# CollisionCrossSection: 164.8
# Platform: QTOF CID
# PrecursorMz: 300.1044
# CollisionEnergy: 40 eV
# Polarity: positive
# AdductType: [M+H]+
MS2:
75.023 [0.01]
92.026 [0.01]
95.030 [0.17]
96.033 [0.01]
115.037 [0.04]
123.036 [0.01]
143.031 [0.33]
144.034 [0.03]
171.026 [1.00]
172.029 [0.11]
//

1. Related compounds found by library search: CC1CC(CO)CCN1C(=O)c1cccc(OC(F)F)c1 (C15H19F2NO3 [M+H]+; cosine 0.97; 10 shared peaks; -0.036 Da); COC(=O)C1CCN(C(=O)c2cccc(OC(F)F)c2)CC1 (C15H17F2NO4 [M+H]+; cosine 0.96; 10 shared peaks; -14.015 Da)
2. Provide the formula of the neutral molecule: C14H15F2NO4
3. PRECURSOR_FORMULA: C14H16F2NO4+
4. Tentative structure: O=C(O)C1CCN(C(=O)c2cccc(OC(F)F)c2)CC1
